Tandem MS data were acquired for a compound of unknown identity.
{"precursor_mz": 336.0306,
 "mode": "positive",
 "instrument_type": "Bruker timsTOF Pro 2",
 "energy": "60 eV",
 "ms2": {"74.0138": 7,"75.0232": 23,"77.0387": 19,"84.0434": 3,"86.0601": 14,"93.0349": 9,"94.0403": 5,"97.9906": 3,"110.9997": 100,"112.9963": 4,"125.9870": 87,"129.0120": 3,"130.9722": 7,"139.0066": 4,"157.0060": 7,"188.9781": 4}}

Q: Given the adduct [M+H]+, what is the neutral mass? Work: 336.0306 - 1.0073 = 335.0233 Da.
Searched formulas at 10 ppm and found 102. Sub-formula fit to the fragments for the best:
C10H8ClF2N5O4 +0.1 ppm, 100%
C9H8F2N5O5P +0.6 ppm, 100%
C12H14ClNO6S +0.9 ppm, 100%
C11H6FN7O3S -1.1 ppm, 100%
C10H13N3O6S2 -3.7 ppm, 100%
Fragment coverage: C12H14ClNO6S equals C10H13N3O6S2. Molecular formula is C12H14ClNO6S (+0.9 ppm, RDBE 6).
The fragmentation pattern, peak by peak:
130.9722 C5H4ClS+, loss of C7H11NO6
110.9997 C6H4Cl+, loss of C6H11NO6S
93.0349 C6H5O+, loss of C6H10ClNO5S
86.0601 C4H8NO+, loss of C8H7ClO5S
77.0387 C6H5+, loss of C6H10ClNO6S; phenyl
75.0232 C6H3+, loss of C6H12ClNO6S
74.0138 C6H2+, loss of C6H13ClNO6S
Verdict: COc1cc(Cl)ccc1S(=O)(=O)N1CCOCC1C(=O)O (formula C12H14ClNO6S).
